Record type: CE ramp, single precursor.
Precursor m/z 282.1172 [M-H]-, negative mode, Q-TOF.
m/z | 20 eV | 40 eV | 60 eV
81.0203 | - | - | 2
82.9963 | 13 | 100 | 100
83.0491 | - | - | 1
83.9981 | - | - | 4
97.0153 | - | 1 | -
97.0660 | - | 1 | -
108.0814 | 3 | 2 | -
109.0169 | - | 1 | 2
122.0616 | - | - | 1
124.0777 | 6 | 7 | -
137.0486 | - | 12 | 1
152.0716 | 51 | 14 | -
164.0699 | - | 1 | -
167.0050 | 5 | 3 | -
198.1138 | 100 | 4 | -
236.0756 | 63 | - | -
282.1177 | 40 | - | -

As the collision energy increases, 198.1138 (C10H16NO3-) gives way to 82.9963 (C4H3S-) as the dominant ion.
- Which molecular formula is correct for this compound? C14H21NO3S
- State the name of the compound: N-[(3-ethoxy-1-hydroxy-2,2-dimethylcyclobutyl)methyl]thiophene-2-carboxamide
- SMILES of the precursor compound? c1ccsc1C(=O)NCC1(O)CC(OCC)C1(C)C
